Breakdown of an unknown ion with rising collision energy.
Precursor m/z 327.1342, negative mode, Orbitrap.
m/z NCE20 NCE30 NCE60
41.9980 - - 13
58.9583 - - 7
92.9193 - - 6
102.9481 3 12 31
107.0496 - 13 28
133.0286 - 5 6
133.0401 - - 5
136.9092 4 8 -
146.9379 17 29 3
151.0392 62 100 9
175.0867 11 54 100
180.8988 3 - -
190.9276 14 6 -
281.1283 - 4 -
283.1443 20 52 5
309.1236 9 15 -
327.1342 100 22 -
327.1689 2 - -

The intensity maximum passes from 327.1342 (C18H19N2O4-) at low energy to 175.0867 (C10H11N2O-) at high energy.
Q: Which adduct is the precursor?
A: [M-H]-
Q: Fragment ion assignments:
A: 309.1236 C18H17N2O3-; 283.1443 C17H19N2O2-; 175.0867 C10H11N2O-; 151.0392 C8H7O3-; 107.0496 C7H7O-; 41.9980 CNO-
Q: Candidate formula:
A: C18H20N2O4
Q: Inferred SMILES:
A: O=C(O)C1CC=CCC1C(=O)Nc1ccc(N2CCCC2=O)cc1
